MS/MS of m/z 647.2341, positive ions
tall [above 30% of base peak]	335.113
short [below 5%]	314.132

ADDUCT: [2M+Na]+
NEUTRAL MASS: 312.1222
FORMULA: C16H16N4O3
FRAGMENTS: 335.113 C16H16N4NaO3+
INSTRUMENT: Bruker timsTOF Pro 2
COLLISION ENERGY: 20 eV
CCS: 253.5
